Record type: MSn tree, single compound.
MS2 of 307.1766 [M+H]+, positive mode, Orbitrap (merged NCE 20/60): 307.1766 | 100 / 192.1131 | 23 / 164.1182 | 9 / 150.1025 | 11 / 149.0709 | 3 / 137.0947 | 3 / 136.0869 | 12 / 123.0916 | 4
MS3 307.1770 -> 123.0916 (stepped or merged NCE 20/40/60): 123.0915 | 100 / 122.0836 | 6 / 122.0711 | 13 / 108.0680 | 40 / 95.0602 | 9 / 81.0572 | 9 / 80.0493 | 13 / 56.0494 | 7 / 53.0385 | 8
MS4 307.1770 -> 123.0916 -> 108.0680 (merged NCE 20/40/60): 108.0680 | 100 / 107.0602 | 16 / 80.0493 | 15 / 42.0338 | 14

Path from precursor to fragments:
C15H23N4O3+ -(C8H12N2O3)-> C7H11N2+ -(CH3)-> C6H8N2+
FORMULA	C15H22N4O3
NAME	4-(6-ethylpyrimidin-4-yl)-2-(morpholine-4-carbonyl)morpholine
SMILES	C1C(C(=O)N2CCOCC2)OCCN1c1cc(CC)ncn1
